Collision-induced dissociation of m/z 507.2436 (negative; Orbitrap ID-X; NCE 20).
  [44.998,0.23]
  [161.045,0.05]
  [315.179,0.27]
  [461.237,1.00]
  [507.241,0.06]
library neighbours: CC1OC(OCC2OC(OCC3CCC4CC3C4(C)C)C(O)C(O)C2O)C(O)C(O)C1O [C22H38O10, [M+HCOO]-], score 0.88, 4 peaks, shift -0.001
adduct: [M+HCOO]-
neutral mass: 462.2465
candidate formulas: C20H40F2O7S (-1.9 ppm), C22H38O10 (-2.4 ppm), C28H35N2O2P (+3.9 ppm), C20H38ClF3N2O4 (-3.9 ppm), C23H42O5S2 (-4.3 ppm); 74 CHNOPSFCl formulas within 5 ppm
formula: C22H38O10
fragments: 461.237 C22H37O10-; 315.179 C16H27O6-; 161.045 C6H9O5-; 44.998 CHO2-
class: Carbohydrates and carbohydrate conjugates
groups: alcohol, glycoside
smiles: CC1=CCC(C(C)(C)OC2OC(COC3OC(C)C(O)C(O)C3O)C(O)C(O)C2O)CC1
